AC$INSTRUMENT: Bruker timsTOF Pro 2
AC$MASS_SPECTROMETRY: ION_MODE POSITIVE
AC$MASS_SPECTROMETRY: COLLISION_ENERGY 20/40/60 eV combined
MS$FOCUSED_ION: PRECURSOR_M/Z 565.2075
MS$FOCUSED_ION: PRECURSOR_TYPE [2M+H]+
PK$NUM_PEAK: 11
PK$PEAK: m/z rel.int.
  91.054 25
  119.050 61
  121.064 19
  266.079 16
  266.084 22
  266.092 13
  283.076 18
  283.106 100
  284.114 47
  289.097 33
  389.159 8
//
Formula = C16H14N2O3
Diagnostic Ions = 91.054 = benzyl/tropylium
Groups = amide; benzene ring
Name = N-(3-carbamoylphenyl)-2,3-dihydro-1-benzofuran-3-carboxamide
Smiles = NC(=O)c1cccc(NC(=O)C2COc3ccccc32)c1
